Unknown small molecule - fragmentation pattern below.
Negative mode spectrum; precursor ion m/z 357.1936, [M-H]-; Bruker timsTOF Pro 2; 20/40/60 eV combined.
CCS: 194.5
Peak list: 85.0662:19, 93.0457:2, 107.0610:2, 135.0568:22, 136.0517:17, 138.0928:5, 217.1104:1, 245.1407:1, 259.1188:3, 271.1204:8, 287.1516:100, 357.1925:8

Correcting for [M-H]-, the parent compound comes out at 357.1936 + 1.0073 = 358.2009 Da.
Accurate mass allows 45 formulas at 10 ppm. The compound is C19H26N4O3 (+1.1 ppm, 9 rings plus double bonds).
Given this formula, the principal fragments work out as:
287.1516 C15H19N4O2-, loss of C4H6O
271.1204 C14H15N4O2-, loss of C5H10O
138.0928 C8H12NO-, loss of C11H13N3O2
136.0517 C6H6N3O-, loss of C13H19NO2
135.0568 C7H7N2O-, loss of C12H18N2O2
85.0662 C5H9O-, loss of C14H16N4O2
Answer: C19H26N4O3, Cc1cnc(C(=O)N2CCC(NC(=O)CC3(O)CCC3)C23CCC3)cn1
